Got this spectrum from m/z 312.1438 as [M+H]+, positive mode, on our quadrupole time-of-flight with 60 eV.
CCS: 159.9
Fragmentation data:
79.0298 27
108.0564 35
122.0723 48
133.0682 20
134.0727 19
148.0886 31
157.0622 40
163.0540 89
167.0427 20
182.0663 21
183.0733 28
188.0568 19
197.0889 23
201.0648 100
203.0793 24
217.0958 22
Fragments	201.0648 C9H8F3N2+, 183.0733 C9H9F2N2+, 148.0886 C8H10N3+, 122.0723 C6H8N3+, 108.0564 C5H6N3+
Formula	C14H16F3N5
Smiles	Cn1cc(C(F)(F)F)nc1C1CCCN(c2ncccn2)C1
